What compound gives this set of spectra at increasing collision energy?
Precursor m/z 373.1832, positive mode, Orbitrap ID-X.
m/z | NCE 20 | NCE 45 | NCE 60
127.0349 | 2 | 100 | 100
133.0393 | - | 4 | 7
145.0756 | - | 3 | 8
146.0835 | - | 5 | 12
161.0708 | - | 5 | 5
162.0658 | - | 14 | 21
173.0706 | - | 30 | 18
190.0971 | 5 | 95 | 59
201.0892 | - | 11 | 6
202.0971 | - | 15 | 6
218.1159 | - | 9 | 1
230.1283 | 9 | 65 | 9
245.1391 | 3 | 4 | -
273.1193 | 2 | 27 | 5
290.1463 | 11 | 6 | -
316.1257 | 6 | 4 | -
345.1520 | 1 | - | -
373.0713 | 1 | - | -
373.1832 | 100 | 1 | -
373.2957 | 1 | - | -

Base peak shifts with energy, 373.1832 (C20H23F2N4O+) first, then 127.0349 (C7H5F2+) at the top of the ramp.
Q: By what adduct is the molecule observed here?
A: [M+H]+
Q: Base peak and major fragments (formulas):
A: 290.1463 C16H18F2N3+, 273.1193 C16H15F2N2+, 230.1283 C13H16N3O+, 202.0971 C11H12N3O+, 201.0892 C11H11N3O+, 190.0971 C10H12N3O+, 173.0706 C10H9N2O+, 162.0658 C8H8N3O+
Q: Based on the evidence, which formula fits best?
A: C20H22F2N4O
Q: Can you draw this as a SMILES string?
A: O=C(NC1CC1)c1ccc(N2CCC(NCc3ccc(F)c(F)c3)C2)nc1
Q: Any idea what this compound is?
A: N-CYCLOPROPYL-6-(3-{[(3,4-DIFLUOROPHENYL)METHYL]AMINO}PYRROLIDIN-1-YL)PYRIDINE-3-CARBOXAMIDE
